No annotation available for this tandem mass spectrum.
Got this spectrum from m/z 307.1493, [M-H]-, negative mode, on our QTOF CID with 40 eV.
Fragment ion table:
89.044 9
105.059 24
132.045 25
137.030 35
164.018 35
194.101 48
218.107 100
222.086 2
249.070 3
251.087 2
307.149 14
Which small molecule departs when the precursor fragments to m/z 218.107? C4H9S. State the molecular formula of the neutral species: C16H24N2O2S. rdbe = 6. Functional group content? amide; secondary amine; thioether; benzene ring; morpholine. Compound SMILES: CC(C)(C)SCc1cccc(NC(=O)C2COCCN2)c1.
